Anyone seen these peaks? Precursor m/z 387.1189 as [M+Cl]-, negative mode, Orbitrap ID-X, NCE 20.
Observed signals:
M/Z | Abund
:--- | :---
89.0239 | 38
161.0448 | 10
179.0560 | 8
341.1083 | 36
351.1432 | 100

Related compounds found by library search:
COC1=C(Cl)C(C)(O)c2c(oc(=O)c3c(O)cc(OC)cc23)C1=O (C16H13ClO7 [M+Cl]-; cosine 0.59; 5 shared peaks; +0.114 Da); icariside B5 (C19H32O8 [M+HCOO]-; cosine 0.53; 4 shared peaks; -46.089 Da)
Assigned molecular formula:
C17H19F3N4O
Which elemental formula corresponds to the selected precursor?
C17H19ClF3N4O-
Main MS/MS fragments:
351.1432 C17H18F3N4O-; 161.0448 C7H6F3N-
Neutral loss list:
ClH (hydrogen chloride) to 351.1432
Functional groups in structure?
amide, pyridine, pyrazole, trifluoromethyl
Structure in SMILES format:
c1ncccc1-c1cc(C(=O)NC2(C(F)(F)F)CCCCC2)n(C)n1
